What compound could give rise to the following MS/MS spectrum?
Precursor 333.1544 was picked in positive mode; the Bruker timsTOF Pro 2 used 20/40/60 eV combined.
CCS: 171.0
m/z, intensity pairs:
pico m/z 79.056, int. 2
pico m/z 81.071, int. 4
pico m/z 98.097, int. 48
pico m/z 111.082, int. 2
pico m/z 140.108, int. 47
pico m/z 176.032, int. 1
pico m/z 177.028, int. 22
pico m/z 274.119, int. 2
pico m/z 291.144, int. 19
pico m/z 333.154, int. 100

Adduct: [M+H]+
Fragments: 291.144 C12H18F3N4O+; 177.028 C6H4F3N2O+; 140.108 C8H14NO+; 98.097 C6H12N+; 81.071 C6H9+
Formula: C14H19F3N4O2
Rdbe: 6
Smiles: CC(=O)N1CCCC(NC(=O)c2cc(C(F)(F)F)n(C)n2)CC1
